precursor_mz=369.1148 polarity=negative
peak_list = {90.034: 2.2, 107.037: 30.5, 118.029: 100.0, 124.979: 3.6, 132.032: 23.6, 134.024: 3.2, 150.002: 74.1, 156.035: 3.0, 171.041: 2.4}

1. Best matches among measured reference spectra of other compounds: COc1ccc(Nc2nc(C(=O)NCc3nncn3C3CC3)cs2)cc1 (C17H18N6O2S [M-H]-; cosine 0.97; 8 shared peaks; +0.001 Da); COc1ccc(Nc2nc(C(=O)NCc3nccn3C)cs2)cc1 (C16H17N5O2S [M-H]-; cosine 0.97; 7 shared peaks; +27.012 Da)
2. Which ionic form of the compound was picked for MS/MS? [M-H]-
3. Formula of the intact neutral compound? C17H18N6O2S
4. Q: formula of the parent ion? C17H17N6O2S-
5. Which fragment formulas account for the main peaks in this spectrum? 150.002 C7H4NOS-, 107.037 C4H3N4-
6. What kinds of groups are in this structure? amide, methoxy, aniline nitrogen, benzene ring, thiazole
7. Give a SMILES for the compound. COc1ccc(Nc2nc(C(=O)NC3CCCn4ncnc43)cs2)cc1
8. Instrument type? Bruker timsTOF Pro 2
9. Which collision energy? 60 eV
10. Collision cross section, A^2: 204.4
